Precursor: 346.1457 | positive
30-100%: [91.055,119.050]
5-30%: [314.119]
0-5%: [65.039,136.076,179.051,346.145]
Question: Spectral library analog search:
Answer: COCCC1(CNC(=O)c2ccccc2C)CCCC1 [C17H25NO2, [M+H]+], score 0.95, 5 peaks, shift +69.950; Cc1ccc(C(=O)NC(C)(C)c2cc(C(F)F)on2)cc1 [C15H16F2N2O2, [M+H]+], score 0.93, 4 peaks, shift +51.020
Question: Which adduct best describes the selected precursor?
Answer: [M+H]+
Question: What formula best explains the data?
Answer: C19H20FNO4
Question: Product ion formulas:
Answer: 314.119 C18H17FNO3+; 119.050 C8H7O+; 91.055 C7H7+
Question: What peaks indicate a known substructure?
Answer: 91.055 = benzyl/tropylium
Question: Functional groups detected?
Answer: ester; amide; phenol; methoxy; benzene ring; aryl fluoride
Question: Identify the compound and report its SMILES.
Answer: COC(=O)C(CNC(=O)c1ccccc1C)Cc1ccc(O)c(F)c1
Question: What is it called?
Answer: methyl 2-[(3-fluoro-4-hydroxyphenyl)methyl]-3-[(2-methylphenyl)formamido]propanoate
Question: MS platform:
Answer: Bruker timsTOF Pro 2
Question: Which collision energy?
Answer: stepped 20/40/60 eV
Question: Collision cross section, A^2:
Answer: 175.2
